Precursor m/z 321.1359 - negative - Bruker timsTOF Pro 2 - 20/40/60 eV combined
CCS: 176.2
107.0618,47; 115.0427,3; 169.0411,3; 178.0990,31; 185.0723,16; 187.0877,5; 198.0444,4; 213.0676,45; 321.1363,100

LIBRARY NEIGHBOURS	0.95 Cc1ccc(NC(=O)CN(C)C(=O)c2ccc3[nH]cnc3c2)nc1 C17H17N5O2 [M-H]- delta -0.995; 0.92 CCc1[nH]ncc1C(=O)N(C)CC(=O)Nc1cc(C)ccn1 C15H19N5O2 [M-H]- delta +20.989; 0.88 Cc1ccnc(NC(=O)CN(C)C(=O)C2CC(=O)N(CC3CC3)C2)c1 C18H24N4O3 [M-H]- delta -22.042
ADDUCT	[M-H]-
FORMULA	C18H18N4O2
SMILES	c12cc(C(=O)N(C)CC(=O)Nc3cccc(C)n3)ccc1cc[nH]2
NAME	2-[1-(1H-indol-6-yl)-N-methylformamido]-N-(6-methylpyridin-2-yl)acetamide
